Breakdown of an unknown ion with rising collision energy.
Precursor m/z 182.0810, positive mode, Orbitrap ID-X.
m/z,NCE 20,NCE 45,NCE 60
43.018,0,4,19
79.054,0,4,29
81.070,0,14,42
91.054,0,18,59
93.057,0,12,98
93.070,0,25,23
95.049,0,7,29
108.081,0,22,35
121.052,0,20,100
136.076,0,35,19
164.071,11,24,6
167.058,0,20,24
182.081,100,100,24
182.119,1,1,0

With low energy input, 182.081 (C9H12NO3+) is the prominent product ion; with high energy input, 121.052 (C7H7NO+) is.
1. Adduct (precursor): [M+H]+
2. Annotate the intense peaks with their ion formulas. 167.058 C8H9NO3+, 164.071 C9H10NO2+, 136.076 C8H10NO+, 121.052 C7H7NO+, 108.081 C7H10N+, 93.057 C6H7N+
3. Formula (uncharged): C9H11NO3
4. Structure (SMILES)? CC(C)c1ccc(C(=O)O)c(=O)[nH]1
